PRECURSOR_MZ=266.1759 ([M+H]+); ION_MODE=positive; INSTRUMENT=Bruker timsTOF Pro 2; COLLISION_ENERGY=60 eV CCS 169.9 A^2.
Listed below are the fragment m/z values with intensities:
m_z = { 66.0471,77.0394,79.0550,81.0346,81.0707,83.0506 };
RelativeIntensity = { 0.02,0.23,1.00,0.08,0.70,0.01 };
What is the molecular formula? C15H23NO3. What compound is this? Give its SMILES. O=C(Cc1ccoc1)NC1CC(OC(C)C)C1(C)C.
